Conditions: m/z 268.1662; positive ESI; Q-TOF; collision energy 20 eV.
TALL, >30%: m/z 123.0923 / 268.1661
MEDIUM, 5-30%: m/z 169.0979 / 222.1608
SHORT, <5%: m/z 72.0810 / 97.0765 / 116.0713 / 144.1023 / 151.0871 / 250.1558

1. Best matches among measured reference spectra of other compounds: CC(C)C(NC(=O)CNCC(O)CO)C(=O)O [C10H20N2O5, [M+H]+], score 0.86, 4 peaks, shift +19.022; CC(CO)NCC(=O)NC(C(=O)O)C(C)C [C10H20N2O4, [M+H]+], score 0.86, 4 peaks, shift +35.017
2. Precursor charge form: [M+H]+
3. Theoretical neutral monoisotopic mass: 267.1583
4. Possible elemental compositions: C13H21N3O3 (+2.4 ppm), C11H26NO4P (-3.8 ppm), C13H24ClF2N (+8.9 ppm); 10 CHNOPSFCl formulas within 10 ppm
5. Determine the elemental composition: C13H21N3O3
6. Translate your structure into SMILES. CCCN(CC(=O)O)C(=O)C(C)n1nc(C)cc1C
